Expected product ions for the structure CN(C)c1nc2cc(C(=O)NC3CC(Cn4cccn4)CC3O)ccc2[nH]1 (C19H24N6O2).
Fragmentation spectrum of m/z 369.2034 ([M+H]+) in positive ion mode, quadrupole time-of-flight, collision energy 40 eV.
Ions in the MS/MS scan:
pk 69.0451 7
pk 77.0385 2
pk 79.0544 10
pk 131.0607 5
pk 160.0875 31
pk 162.1035 9
pk 188.0826 100
pk 205.1085 4
CCS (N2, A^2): 195.7
